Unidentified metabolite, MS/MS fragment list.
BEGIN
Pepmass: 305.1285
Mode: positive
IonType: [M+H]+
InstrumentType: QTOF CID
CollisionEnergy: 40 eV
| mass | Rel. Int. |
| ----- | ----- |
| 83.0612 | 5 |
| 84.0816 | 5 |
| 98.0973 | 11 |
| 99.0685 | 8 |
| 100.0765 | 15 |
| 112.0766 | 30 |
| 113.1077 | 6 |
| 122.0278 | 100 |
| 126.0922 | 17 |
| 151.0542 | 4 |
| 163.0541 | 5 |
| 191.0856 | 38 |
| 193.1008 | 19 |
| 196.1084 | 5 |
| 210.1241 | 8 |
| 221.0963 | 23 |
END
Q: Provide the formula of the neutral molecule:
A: C11H20N4O4S
Q: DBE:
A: 4
Q: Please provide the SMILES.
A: Cc1noc(C2CN(CCNS(C)(=O)=O)CC(C)O2)n1
Q: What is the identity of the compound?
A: N-{2-[(2R,6R)-2-methyl-6-(3-methyl-1,2,4-oxadiazol-5-yl)morpholin-4-yl]ethyl}methanesulfonamide
